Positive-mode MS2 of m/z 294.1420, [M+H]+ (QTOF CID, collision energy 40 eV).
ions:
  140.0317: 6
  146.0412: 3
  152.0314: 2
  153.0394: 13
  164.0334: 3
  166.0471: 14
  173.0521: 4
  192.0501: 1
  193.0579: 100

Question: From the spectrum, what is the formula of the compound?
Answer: C15H17F2N3O
Question: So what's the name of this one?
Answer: 1-{[1-(2,4-difluorophenyl)-1H-pyrazol-3-yl]methyl}piperidin-4-ol
Question: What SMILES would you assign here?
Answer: OC1CCN(Cc2ccn(-c3ccc(F)cc3F)n2)CC1
